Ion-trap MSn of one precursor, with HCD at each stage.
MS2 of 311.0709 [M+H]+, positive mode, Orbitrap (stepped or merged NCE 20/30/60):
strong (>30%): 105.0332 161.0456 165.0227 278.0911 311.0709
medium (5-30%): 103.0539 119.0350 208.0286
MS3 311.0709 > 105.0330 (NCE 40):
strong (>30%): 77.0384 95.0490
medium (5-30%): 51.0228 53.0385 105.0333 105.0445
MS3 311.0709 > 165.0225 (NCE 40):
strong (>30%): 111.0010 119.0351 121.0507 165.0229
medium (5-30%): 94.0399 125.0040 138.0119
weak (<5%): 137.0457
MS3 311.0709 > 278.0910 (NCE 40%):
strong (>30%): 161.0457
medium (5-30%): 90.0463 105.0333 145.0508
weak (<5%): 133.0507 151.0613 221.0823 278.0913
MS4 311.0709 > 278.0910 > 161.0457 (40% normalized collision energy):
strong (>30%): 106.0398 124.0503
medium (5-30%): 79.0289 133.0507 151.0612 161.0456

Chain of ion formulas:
C14H11N6OS+ -(C8H6N2O)-> C6H5N4S+
C14H11N6OS+ -(HS)-> C14H10N6O+
Composition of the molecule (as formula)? C14H10N6OS
Compound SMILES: c1ccc(-c2nnc(CSc3ncnc4nc[nH]c34)o2)cc1
